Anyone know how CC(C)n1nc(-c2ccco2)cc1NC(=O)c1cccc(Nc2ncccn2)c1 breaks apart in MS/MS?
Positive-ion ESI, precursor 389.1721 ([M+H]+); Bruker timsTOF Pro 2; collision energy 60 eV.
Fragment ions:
329.1159 <0.035>[C18H13N6O+] 198.0668 <0.048>[C11H8N3O+] 170.0720 <1.000>[C10H8N3+] 169.0641 <0.040> 144.0581 <0.033>[C8H6N3+] 143.0609 <0.118>[C9H7N2+] 116.0501 <0.032> 92.0500 <0.039>[C6H6N+]
CCS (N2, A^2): 200.5
